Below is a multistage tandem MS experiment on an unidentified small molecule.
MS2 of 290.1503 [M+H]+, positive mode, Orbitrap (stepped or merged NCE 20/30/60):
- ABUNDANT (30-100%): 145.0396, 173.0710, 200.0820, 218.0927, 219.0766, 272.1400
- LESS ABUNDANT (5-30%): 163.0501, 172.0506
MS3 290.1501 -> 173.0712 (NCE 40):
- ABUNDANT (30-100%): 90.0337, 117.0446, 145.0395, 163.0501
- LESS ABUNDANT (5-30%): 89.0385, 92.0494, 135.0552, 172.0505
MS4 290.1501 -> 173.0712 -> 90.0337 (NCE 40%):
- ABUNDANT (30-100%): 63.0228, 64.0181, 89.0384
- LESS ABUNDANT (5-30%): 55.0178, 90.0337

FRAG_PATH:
C15H20N3O3+ -(C5H11NO2)-> C10H9N2O+
Formula	C15H19N3O3
Smiles	CCn1nc(C(=O)NC(C)(C)CO)c(=O)c2ccccc21
